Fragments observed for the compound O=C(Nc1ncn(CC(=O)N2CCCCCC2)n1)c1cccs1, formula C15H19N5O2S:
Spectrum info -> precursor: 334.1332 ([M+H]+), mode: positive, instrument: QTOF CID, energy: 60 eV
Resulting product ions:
big peaks (over 30%): 98.097 [C6H12N+], 110.990 [C5H3OS+]. mid-size peaks (5 to 30%): 81.071 [C6H9+], 82.995 [C4H3S+], 108.999 [C5H3NS+], 112.112 [C7H14N+], 137.017, 189.023 [C8H5N4S+], 217.019 [C9H5N4OS+], 316.124 [C15H18N5OS+]. small peaks (up to 5%): 70.065 [C4H8N+], 79.054 [C6H7+], 85.011 [C4H5S+], 110.005 [C5H4NS+], 177.023 [C7H5N4S+].
CCS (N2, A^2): 182.0
